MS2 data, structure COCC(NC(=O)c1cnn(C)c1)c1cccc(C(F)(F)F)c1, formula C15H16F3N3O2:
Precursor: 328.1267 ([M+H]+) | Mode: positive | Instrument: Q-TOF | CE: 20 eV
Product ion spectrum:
109.0399 ... 100
126.0665 ... 16
203.0685 ... 8
296.1013 ... 22
328.1276 ... 8
